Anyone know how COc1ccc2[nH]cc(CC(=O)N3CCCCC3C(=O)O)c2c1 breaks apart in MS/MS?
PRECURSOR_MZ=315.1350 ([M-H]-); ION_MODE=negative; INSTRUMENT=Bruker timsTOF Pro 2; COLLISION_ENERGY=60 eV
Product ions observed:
5-30%	144.043, 255.113 [C15H15N2O2-]
30-100%	128.072 [C6H10NO2-]
